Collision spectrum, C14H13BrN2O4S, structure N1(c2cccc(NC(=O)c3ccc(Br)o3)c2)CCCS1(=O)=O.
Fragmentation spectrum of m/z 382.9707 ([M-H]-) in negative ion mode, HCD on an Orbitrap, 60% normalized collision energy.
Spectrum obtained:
63.9618 114
78.9182 999
90.9852 60
